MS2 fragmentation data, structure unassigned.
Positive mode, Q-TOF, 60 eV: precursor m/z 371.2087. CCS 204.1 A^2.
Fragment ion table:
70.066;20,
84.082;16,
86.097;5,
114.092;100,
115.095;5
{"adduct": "[M+H]+", "precursor_ion": "C20H27N4O3+", "formula": "C20H26N4O3", "rdbe": "10", "groups": "amide; tertiary amine; benzene ring; morpholine; pyrazole", "smiles": "O=C(Nc1cnn(CCN2CCOCC2)c1)c1cccc(C2CCOC2)c1"}
